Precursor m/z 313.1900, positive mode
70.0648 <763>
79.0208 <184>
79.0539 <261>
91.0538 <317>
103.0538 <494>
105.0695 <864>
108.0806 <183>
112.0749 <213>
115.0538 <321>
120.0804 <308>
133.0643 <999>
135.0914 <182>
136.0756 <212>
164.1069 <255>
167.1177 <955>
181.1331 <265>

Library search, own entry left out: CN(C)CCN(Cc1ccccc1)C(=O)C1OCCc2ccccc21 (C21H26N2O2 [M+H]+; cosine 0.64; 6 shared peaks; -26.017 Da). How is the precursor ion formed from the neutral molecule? [M+H-H2O]+. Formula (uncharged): C19H26N2O3. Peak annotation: 167.1177 C9H15N2O+, 133.0643 C9H9O+, 105.0695 C8H9+. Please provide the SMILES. C1(O)Cc2ccccc2C1NC(=O)C1(N)C2CCCOC2C1(C)C. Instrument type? Orbitrap ID-X. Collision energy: NCE 60%.
